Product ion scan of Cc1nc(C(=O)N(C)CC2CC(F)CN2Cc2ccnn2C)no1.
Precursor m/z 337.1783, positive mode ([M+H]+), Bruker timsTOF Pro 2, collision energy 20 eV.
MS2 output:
Abundant, > 30 %: m/z 337.1786, 95.0609
Less abundant, 5–30 %: m/z 255.1258, 241.1104, 196.1249
Low abundance, ≤ 5 %: m/z 295.1684, 213.1152, 199.0993
